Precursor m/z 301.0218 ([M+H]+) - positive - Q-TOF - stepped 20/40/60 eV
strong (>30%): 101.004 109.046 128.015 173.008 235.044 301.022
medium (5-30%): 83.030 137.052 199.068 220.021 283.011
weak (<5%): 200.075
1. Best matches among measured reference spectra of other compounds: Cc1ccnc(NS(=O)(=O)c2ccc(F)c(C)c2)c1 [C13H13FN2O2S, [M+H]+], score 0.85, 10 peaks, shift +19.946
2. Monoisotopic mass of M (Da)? 300.0136
3. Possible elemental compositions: C14H14Cl2OS (+0.9 ppm), C17H7ClF2O (-2.8 ppm), C12H10ClFN2O2S (+3.2 ppm), C11H13N2O2PS2 (-3.6 ppm), C8F4N8O (+4.7 ppm); 78 CHNOPSFCl formulas within 10 ppm
4. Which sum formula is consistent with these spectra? C12H10ClFN2O2S
5. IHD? 8
6. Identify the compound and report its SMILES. Cc1cc(S(=O)(=O)Nc2ccc(Cl)cn2)ccc1F
